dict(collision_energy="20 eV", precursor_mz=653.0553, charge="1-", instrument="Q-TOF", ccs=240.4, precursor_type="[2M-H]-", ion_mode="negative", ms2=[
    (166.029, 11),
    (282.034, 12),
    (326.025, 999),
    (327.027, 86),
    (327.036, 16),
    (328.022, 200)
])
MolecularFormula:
C14H11ClFNO5
What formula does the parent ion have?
C28H21Cl2F2N2O10-
Write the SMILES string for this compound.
O=C(COc1ccc(F)cc1Cl)NCc1ccc(C(=O)O)o1
